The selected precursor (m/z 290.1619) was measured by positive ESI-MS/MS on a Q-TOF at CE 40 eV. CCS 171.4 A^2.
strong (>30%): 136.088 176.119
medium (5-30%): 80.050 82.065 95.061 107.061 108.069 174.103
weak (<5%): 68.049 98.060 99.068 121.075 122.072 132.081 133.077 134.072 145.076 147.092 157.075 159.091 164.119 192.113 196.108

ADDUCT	[M+H]+
NEUTRAL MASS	289.1539
PRECURSOR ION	C14H20N5O2+
FRAGMENTS	176.119 C10H14N3+; 136.088 C7H10N3+; 108.069 C6H8N2+
FORMULA	C14H19N5O2
RDBE	8
GROUPS	alcohol, tertiary amine, pyrrolidine, pyrazole, pyrimidine
SMILES	Cc1cnc(CN2CC(O)C(Oc3cnn(C)c3)C2)nc1
NAME	(3R,4R)-4-[(1-methyl-1H-pyrazol-4-yl)oxy]-1-[(5-methylpyrimidin-2-yl)methyl]pyrrolidin-3-ol
